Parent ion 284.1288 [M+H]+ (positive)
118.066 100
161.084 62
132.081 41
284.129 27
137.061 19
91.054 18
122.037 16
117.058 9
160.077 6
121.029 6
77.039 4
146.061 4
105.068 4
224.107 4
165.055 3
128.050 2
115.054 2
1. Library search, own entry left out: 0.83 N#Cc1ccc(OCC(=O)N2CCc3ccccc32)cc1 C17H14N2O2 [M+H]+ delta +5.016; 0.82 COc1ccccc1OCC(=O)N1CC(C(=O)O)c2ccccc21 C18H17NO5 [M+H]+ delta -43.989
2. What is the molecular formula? C17H17NO3
3. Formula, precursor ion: C17H18NO3+
4. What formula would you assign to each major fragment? 161.084 C10H11NO+; 137.061 C8H9O2+; 132.081 C9H10N+; 118.066 C8H8N+; 91.054 C7H7+
5. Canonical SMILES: COc1ccccc1OCC(=O)N1CCc2ccccc21
6. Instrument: Bruker timsTOF Pro 2
7. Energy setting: 20/40/60 eV combined
8. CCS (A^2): 164.1
